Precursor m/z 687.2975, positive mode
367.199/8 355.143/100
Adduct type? [2M+Na]+. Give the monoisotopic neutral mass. 332.1536. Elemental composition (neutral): C18H21FN2O3. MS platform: Bruker timsTOF Pro 2. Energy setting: 20/40/60 eV combined. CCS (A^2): 254.9.
